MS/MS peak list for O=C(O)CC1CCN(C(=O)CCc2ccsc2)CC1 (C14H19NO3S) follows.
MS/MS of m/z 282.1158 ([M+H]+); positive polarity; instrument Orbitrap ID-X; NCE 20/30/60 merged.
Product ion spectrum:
81.070 = 2%
82.065 = 46%
83.049 = 8%
97.011 = 53%
111.026 = 11%
126.091 = 13%
144.102 = 100%
282.116 = 35%
